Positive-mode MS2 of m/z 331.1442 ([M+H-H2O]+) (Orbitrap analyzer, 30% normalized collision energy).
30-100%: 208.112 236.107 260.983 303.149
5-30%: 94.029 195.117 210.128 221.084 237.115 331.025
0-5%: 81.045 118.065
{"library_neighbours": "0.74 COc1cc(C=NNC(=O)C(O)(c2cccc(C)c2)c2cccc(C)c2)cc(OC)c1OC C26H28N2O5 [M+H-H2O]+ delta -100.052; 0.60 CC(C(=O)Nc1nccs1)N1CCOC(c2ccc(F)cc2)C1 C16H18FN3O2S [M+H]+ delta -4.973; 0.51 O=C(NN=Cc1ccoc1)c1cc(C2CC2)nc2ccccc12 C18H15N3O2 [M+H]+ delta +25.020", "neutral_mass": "348.1474", "formula": "C21H20N2O3", "neutral_losses": "CO (carbon monoxide) to 303.149", "smiles": "Cc1ccc(C(O)(C(=O)NN=Cc2ccco2)c2ccc(C)cc2)cc1"}
